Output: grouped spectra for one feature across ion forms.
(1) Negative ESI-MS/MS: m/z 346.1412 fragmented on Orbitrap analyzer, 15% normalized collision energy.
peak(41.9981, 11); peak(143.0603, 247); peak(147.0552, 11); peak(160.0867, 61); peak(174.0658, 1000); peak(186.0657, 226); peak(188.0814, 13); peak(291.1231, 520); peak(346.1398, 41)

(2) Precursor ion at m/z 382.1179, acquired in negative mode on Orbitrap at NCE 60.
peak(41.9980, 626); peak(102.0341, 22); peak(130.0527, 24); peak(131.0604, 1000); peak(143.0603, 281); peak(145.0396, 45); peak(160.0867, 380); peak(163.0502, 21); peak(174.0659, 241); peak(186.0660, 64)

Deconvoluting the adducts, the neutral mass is 347.1485 from 346.1412 as [M-H]-; 347.1485 from 382.1179 as [M+Cl]-.
1. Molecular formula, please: C18H17N7O
2. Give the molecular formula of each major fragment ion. from the [M+Cl]- precursor, 160.0867 C9H10N3-; 143.0603 C9H7N2-; 131.0604 C8H7N2-; 41.9980 CNO-
3. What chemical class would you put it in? Benzene and substituted derivatives / Phenylacetamides
4. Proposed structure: c1ccccc1C(C(=O)NCCc1nc2ccccc2[nH]1)n1cnnn1
